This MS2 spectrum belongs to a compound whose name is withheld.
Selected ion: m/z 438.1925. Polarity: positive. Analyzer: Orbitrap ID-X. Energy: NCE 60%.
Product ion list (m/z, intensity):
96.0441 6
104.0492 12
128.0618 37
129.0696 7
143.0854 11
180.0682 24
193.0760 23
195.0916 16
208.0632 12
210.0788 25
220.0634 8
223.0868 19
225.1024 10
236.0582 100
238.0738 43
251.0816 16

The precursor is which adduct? [M+H]+. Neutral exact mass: 437.1852. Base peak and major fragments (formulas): 143.0854 C11H11+, 129.0696 C10H9+, 128.0618 C10H8+. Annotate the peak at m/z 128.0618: C10H8+. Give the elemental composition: C26H23N5O2. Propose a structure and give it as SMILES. COc1ccccc1-n1nnc(C(=O)N2CC=C(c3ccccc3)CC2)c1-c1ccccn1.
